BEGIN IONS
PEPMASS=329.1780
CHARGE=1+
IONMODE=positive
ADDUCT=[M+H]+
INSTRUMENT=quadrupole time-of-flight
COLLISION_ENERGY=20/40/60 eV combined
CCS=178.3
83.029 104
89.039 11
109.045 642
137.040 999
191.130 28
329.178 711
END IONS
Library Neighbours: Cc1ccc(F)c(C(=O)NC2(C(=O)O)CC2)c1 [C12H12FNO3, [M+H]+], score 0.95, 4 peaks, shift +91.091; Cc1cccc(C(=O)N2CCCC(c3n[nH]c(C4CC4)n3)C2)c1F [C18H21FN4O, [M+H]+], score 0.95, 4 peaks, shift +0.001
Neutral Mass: 328.1699
Formula: C18H21FN4O
Diagnostic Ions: 109.045 = fluorobenzyl
Groups: amide, benzene ring, piperidine, aryl fluoride
Smiles: Cc1ccc(C(=O)N2CCC(c3n[nH]c(C4CC4)n3)CC2)cc1F
